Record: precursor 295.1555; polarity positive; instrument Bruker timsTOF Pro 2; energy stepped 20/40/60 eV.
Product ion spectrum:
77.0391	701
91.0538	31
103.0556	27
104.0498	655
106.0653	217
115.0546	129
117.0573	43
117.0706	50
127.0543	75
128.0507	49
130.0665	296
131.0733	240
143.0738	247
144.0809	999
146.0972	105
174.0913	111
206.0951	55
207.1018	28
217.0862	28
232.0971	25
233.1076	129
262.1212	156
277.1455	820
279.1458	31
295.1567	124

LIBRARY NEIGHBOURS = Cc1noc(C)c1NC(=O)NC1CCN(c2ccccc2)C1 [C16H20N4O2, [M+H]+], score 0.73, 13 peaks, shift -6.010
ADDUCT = [M+H]+
CANDIDATE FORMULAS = C17H18N4O (+0.6 ppm), C13H26O5S (-6.4 ppm), C17H23FOS (+9.7 ppm); 21 CHNOPSFCl formulas within 10 ppm
FORMULA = C17H18N4O
FRAGMENTS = 277.1455 C17H17N4+; 262.1212 C16H14N4+; 131.0733 C9H9N+; 130.0665 C9H8N+; 115.0546 C9H7+; 106.0653 C7H8N+; 104.0498 C7H6N+; 77.0391 C6H5+
NEUTRAL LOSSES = H2O (water) to 277.1455
DIAGNOSTIC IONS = 91.0538 = benzyl/tropylium, 77.0391 = phenyl
GROUPS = alcohol, aniline nitrogen, benzene ring
SMILES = CC(Nc1cccc(CO)c1)c1cn(-c2ccccc2)nn1
